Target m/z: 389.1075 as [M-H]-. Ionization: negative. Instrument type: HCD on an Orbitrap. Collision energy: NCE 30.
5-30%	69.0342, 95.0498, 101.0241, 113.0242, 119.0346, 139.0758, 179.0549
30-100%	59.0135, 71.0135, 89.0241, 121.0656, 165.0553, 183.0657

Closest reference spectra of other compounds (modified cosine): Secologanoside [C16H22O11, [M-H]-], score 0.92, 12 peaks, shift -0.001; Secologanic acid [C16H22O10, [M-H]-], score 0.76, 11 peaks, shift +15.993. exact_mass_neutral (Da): 390.1162. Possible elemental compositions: C16H21F2N2O5P (-2.1 ppm), C14H18N10S2 (-2.5 ppm), C16H22O11 (-3.7 ppm), C12H19ClN8O5 (-4.9 ppm); 77 CHNOPSFCl formulas within 5 ppm. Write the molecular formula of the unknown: C16H22O11. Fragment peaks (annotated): 183.0657 C9H11O4-, 165.0553 C9H9O3-, 121.0656 C8H9O-, 101.0241 C4H5O3-, 89.0241 C3H5O3-, 71.0135 C3H3O2-, 69.0342 C4H5O-, 59.0135 C2H3O2-. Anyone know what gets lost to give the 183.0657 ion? C7H10O7. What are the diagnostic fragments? 113.0242 = hexuronic-acid or hexose ring fragment; 59.0135 = acetate or sugar cross-ring ion. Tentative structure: CC1OC(=O)CC2C(C(=O)O)=COC(OC3OC(CO)C(O)C(O)C3O)C12. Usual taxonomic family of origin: Oleaceae.
